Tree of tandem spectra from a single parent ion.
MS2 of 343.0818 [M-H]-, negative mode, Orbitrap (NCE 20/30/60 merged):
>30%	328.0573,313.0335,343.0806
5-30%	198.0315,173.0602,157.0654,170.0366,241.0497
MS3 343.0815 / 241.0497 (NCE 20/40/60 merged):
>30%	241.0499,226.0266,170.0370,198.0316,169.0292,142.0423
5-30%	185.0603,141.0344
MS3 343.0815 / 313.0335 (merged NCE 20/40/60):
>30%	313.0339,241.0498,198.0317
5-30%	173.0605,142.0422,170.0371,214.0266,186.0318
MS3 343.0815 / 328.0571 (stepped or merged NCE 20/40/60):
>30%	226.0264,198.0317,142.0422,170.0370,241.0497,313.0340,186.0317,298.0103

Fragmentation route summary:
C18H15O7-, minus C2H6 gives C16H9O7-
C18H15O7-, minus CH3 gives C17H12O7-
Formula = C18H16O7
Class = Phenylpropanoids and polyketides > Flavonoids > O-methylated flavonoids
Name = Nevadensin
Smiles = COc1ccc(-c2cc(=O)c3c(O)c(OC)c(O)c(OC)c3o2)cc1
Reported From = Mentha x piperita, Limnophila geoffrayi, Ocimum americanum and others
